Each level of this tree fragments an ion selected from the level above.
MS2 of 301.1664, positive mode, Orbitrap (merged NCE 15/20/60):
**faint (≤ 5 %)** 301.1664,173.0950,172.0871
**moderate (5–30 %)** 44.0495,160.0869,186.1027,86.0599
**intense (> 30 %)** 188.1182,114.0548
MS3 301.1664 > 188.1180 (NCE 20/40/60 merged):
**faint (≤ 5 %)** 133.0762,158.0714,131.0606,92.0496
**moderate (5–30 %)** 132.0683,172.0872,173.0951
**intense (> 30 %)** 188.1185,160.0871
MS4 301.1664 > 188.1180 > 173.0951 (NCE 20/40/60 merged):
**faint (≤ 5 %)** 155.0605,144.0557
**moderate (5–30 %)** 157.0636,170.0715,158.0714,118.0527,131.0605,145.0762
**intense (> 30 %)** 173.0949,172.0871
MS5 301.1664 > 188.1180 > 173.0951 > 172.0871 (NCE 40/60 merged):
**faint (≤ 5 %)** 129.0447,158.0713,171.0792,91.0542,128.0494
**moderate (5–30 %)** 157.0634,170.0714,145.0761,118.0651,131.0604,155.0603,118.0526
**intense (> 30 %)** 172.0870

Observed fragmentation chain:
C16H21N4O2+ -(C5H7NO2)-> C11H14N3+ -(CH3)-> C10H11N3+ -(H)-> C10H10N3+
Q: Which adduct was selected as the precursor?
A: [M+H]+
Q: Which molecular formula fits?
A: C16H20N4O2
Q: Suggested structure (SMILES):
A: CC(=O)N(C)CC(=O)N1CCCc2c1ccc1c2ncn1C
